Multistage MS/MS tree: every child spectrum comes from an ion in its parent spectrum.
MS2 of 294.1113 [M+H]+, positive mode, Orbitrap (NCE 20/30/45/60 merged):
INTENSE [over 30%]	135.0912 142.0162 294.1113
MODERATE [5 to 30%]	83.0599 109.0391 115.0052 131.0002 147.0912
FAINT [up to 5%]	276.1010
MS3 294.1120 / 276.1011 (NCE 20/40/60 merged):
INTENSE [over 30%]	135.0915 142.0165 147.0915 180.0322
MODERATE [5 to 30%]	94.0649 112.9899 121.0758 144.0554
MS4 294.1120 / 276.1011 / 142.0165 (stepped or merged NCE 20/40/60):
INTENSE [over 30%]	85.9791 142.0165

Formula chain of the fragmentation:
C13H17ClN5O+, minus H2O gives C13H15ClN5+, minus C8H10N2 gives C5H5ClN3+
{"formula": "C13H16ClN5O", "smiles": "Cn1nccc1C1(O)CCN(c2ncncc2Cl)CC1"}
